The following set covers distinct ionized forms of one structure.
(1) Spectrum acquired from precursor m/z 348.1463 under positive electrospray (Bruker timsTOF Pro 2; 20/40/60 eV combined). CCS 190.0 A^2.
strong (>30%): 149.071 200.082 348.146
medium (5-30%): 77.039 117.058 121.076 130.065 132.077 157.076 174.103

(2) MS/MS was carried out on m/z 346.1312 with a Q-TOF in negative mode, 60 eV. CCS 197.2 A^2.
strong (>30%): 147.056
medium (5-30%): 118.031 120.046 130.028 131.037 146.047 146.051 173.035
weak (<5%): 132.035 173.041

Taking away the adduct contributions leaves 347.1390 from 348.1463 as [M+H]+, 347.1385 from 346.1312 as [M-H]-.
FORMULA: C19H17N5O2
FRAGMENTS: from the [M-H]- precursor, 146.051 C8H6N2O-; 132.035 C7H4N2O-; 120.046 C7H6NO-; 118.031 C7H4NO-
SMILES: Cc1cn(-c2ccccc2)nc1NC(=O)Nc1ccc2c(c1)CC(=O)N2
NAME: 3-(4-methyl-1-phenyl-1H-pyrazol-3-yl)-1-(2-oxo-2,3-dihydro-1H-indol-5-yl)urea
